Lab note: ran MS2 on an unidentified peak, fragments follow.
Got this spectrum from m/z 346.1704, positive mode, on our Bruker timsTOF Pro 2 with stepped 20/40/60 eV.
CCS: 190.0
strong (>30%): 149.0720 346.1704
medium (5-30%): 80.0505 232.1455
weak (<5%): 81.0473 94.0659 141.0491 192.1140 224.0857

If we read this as [M+H]+, the neutral should be 346.1704 - 1.0073 = 345.1631 Da.
formula_candidates=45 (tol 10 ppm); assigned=C17H23N5OS; error=+2.3 ppm; rdbe=9
Interpreting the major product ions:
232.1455 C13H18N3O+, loss of C4H6N2S
149.0720 C8H9N2O+, loss of C9H15N3S
94.0659 C6H8N+, loss of C11H16N4OS
80.0505 C5H6N+, loss of C12H18N4OS
Final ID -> Cc1csc(N2CCN(C(=O)c3cc(C4CC4)nn3C)CC2C)n1 | C17H23N5OS
